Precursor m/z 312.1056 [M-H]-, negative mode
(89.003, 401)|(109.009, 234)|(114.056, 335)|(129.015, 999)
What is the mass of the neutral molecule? 313.1126. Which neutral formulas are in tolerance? C10H23N3O4S2 (-0.4 ppm), C15H17F2NO4 (+1.0 ppm), C10H20FN3O5S (+6.7 ppm), C13H25ClFNS2 (+8.9 ppm); 41 CHNOPSFCl formulas within 10 ppm. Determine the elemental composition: C15H17F2NO4. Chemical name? (2R)-1-[4-(2,4-difluorophenoxy)butanoyl]pyrrolidine-2-carboxylic acid. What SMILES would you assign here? O=C(O)C1CCCN1C(=O)CCCOc1ccc(F)cc1F. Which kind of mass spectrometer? Bruker timsTOF Pro 2. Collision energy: 60 eV. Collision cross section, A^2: 170.4.
